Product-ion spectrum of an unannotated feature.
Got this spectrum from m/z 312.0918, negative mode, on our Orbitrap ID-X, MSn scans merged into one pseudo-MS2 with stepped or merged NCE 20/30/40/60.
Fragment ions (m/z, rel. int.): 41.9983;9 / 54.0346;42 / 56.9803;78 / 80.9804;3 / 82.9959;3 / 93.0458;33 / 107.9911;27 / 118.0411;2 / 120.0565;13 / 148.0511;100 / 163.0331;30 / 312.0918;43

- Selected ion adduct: [M-H]-
- Which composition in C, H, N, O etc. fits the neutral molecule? C15H15N5OS
- What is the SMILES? Cc1cc(CNC(=O)c2cc(-c3cccs3)nn2C)ncn1
